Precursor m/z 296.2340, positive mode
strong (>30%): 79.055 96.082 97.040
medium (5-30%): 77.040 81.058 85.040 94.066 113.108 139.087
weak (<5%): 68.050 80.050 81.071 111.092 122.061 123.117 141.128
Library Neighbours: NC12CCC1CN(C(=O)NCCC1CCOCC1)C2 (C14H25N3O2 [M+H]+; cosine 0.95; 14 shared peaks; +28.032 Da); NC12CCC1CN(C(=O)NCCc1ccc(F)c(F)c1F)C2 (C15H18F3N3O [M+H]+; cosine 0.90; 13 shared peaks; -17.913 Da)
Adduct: [M+H]+
Formula: C16H29N3O2
Fragments: 139.087 C7H11N2O+; 113.108 C6H13N2+; 97.040 C4H5N2O+; 96.082 C6H10N+; 94.066 C6H8N+; 85.040 C3H5N2O+; 79.055 C6H7+; 77.040 C6H5+
Groups: primary amine; urea; pyrrolidine
Smiles: CC(C)(CNC(=O)N1CC2CCC2(N)C1)C1CCOCC1
Instrument: Bruker timsTOF Pro 2
Collision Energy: 40 eV
Ccs: 167.3
